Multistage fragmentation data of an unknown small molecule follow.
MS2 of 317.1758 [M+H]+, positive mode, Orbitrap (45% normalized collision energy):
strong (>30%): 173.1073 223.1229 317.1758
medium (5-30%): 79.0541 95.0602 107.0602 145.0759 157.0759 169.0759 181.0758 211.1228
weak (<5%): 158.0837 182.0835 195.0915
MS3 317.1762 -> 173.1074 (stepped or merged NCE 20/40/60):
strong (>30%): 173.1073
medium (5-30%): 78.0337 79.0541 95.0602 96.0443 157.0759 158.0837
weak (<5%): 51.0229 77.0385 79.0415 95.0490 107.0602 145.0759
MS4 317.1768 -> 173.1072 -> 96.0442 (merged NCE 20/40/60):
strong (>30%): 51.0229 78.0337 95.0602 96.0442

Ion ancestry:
C20H21N4+ -(C9H8N2)-> C11H13N2+
Determine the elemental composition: C20H20N4. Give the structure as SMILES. c1ccc(N2CC3CCN(c4nccc5ccccc45)C3C2)nc1.
